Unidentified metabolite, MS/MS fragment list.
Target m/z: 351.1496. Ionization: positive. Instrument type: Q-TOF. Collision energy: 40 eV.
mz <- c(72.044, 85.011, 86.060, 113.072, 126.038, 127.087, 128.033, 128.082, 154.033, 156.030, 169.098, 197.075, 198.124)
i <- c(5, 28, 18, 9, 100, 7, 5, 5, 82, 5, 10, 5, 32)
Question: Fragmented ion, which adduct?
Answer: [M+H]+
Question: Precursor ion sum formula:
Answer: C16H23N4O3S+
Question: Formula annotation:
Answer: C16H22N4O3S
Question: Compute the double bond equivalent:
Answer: 8
Question: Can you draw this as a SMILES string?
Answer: Cc1nc(CC(=O)N2CCOC(c3nnc(C(C)C)o3)C2)c(C)s1
